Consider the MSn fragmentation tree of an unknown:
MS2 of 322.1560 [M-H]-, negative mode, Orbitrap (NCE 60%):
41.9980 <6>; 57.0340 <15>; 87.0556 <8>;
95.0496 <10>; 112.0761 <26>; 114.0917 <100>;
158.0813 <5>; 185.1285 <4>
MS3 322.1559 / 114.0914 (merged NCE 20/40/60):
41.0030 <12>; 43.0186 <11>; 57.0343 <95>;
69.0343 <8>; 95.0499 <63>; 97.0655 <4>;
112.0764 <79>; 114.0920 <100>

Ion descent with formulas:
C16H21FN3O3-, minus C10H9FN2O2 gives C6H12NO-
Provide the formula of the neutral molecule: C16H22FN3O3. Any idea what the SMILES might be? CCNC(=O)NC1CCCC(OC(=O)Nc2ccc(F)cc2)C1.
